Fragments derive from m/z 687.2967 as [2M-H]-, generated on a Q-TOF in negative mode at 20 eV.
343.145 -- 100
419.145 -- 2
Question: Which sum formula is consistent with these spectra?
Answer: C19H21FN2O3
